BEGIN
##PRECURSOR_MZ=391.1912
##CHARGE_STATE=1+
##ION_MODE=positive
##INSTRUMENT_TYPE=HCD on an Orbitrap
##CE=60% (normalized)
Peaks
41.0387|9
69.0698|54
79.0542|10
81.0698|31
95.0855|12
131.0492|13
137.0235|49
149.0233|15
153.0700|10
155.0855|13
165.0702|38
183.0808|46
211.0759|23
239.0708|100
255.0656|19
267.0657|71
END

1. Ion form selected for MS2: [M+H]+
2. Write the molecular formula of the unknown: C25H26O4
3. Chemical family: Isoflavonoids / Isoflav-2-enes
4. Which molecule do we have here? Corylifol A
5. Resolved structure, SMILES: CC(C)=CCCC(C)=CCc1cc(-c2coc3cc(O)ccc3c2=O)ccc1O
6. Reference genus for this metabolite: Cullen
